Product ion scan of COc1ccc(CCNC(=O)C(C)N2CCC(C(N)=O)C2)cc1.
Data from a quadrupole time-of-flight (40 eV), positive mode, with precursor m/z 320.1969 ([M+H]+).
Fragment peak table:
Tall, >30%:
141.1028
Medium, 5-30%:
96.0811 124.0761
Short, <5%:
94.0653 98.0603
CCS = 172.8
